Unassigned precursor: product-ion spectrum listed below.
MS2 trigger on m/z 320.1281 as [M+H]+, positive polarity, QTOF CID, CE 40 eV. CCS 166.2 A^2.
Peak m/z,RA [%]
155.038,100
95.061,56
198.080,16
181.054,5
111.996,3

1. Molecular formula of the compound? C15H18ClN5O
2. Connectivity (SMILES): Cn1cc(CC(=O)N2CCN(c3ccc(Cl)cn3)CC2)cn1
